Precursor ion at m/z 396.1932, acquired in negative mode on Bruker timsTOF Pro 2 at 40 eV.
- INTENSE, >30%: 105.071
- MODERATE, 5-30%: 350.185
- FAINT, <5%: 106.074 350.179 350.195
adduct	[M+HCOO]-
neutral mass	351.1947
formula	C21H25N3O2
fragments	350.185 C21H24N3O2-, 105.071 C8H9-
neutral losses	CH2O2 (formic acid from the adduct) to 350.185
smiles	CCN1C(=O)CC(CNC(=O)Cc2ccccc2C)C1c1cccnc1
name	N-{[(2R,3S)-1-ethyl-5-oxo-2-(pyridin-3-yl)pyrrolidin-3-yl]methyl}-2-(2-methylphenyl)acetamide
